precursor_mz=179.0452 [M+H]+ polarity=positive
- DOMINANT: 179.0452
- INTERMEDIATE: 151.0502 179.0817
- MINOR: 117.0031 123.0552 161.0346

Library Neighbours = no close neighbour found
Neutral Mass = 178.0378
Formula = C8H6N2O3
Precursor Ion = C8H7N2O3+
Fragments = 161.0346 C8H5N2O2+; 151.0502 C7H7N2O2+
Rdbe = 7
Instrument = Orbitrap ID-X
Collision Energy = NCE 20
